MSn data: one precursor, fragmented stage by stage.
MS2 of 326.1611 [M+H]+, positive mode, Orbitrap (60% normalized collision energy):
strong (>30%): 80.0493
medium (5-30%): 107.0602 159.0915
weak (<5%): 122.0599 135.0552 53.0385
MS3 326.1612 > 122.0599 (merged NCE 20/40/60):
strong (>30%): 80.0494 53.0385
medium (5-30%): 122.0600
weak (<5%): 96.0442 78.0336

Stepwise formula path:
C17H20N5O2+ -(C10H12N4O)-> C7H8NO+
- So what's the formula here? C17H19N5O2
- Compound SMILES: c12ccc(NC(=O)CCn3cccc3)cc1c(=O)n(C(C)C)nn2
